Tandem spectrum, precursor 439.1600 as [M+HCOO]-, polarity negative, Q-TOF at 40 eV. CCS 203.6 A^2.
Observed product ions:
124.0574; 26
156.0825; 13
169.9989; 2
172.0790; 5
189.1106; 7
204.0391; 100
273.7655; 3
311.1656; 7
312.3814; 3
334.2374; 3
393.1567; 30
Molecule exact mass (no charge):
394.1617
Formula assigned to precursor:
C20H22F3N4O4-
Exercise: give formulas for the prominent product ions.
393.1567 C19H20F3N4O2-, 311.1656 C18H20FN4-, 204.0391 C7H5F3N3O-
Predicted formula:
C19H21F3N4O2
Detected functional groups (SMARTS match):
methoxy; urea; benzene ring; pyrazole; trifluoromethyl
Structure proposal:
COc1ccc2c(c1)C1(CC1)CN(C(=O)NCc1cn(C)nc1C(F)(F)F)C2
